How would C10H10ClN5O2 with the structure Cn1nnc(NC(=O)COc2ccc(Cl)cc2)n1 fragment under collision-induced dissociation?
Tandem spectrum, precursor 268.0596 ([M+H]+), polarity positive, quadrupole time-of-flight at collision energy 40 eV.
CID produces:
75.0231 0.086, 77.0390 0.313, 84.0560 0.231, 99.0546 0.724, 100.0624 0.100, 111.0005 1.000, 112.0511 0.073, 112.0628 0.257, 113.0159 0.287, 128.0031 0.063, 139.0063 0.065, 140.0576 0.252, 141.0113 0.305
Ion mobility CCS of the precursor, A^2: 161.1
